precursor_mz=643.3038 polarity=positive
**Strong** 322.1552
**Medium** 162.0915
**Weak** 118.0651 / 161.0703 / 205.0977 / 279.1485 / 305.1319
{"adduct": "[2M+H]+", "formula": "C19H19N3O2", "groups": "amide; benzene ring; indole", "smiles": "CC(=O)Nc1cccc(C(C)NC(=O)c2cc3ccccc3[nH]2)c1", "instrument": "Bruker timsTOF Pro 2", "collision_energy": "20 eV", "ccs": "242.5"}
